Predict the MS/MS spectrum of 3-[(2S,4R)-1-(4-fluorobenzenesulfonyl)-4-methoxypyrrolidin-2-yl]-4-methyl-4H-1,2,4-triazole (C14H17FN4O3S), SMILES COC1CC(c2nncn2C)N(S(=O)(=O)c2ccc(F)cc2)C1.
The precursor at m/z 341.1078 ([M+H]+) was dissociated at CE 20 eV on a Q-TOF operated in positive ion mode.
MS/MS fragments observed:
>30%: [258.060 [C11H13FNO3S+]; 341.108 [C14H18FN4O3S+]]
5-30%: [226.034 [C10H9FNO2S+]; 84.056 [C3H6N3+]]
<5%: [158.992 [C6H4FO2S+]; 242.040]
CCS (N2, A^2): 170.5
